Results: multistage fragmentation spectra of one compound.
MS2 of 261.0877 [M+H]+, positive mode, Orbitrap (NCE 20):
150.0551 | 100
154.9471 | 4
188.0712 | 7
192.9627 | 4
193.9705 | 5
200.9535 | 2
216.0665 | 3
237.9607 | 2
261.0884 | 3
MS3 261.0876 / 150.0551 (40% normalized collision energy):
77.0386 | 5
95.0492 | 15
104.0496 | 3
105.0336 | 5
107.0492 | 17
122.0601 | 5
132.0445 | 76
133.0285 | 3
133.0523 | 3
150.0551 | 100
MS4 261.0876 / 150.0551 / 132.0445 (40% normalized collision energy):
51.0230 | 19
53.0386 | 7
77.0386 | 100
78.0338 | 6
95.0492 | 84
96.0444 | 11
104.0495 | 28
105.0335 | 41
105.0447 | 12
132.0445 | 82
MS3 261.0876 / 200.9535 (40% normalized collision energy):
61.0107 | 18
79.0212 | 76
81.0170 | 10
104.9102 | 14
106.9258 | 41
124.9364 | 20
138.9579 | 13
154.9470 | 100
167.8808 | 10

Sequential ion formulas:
C13H13N2O4+, minus C5H5NO2 gives C8H8NO2+, minus H2O gives C8H6NO+
1. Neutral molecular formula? C13H12N2O4
2. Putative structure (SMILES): C1CC(N2Cc3cc(O)ccc3C2=O)C(=O)NC1=O
